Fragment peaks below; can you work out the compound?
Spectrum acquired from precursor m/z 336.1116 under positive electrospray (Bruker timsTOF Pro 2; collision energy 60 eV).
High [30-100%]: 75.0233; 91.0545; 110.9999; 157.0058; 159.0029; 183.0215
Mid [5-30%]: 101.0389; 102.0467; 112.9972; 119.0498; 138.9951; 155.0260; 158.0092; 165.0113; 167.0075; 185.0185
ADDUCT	[M+H]+
FORMULA	C16H18ClN3O3
SMILES	Cc1nc(C2CCCN2Cc2cc(Cl)c3c(c2)OCCO3)no1
